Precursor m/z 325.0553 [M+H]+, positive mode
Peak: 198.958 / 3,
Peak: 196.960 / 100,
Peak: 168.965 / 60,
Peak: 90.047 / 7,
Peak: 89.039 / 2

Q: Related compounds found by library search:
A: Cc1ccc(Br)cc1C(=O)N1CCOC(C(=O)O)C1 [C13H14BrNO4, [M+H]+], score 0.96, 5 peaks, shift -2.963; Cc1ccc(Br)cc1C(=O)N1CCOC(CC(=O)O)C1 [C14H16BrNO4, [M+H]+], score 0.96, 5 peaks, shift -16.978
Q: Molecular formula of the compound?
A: C14H17BrN2O2
Q: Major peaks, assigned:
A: 196.960 C8H6BrO+, 168.965 C7H6Br+, 90.047 C7H6+
Q: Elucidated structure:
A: Cc1cc(Br)ccc1C(=O)N1CC(C)C(C(N)=O)C1
Q: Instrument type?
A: Bruker timsTOF Pro 2
Q: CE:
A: 40 eV
Q: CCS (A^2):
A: 166.2
